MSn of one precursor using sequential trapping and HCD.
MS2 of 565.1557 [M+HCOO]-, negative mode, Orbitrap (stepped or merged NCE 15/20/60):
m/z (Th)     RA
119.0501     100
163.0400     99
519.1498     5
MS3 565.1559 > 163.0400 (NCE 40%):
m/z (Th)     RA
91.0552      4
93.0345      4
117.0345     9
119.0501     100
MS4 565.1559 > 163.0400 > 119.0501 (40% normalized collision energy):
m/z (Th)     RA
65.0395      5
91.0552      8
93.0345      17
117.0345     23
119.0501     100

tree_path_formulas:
C26H29O14- -(C17H22O11)-> C9H7O3- -(CO2)-> C8H7O-
1. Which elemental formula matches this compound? C25H28O12
2. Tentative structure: COc1cc(C(=O)OCC2OC(Oc3ccccc3C=CC(=O)O)C(O)C(O)C2O)cc(OC)c1OC
